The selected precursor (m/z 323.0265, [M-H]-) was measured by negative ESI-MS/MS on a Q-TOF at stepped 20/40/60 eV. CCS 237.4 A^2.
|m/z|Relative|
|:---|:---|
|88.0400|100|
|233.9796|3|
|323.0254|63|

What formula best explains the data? C14H13ClN2O3S. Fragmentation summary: 233.9796 C11H5ClNOS-; 88.0400 C3H6NO2-. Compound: 3-{2-[2-(2-chlorophenyl)-1,3-thiazol-4-yl]acetamido}propanoic acid. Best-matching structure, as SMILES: c1(CC(=O)NCCC(=O)O)csc(-c2ccccc2Cl)n1.
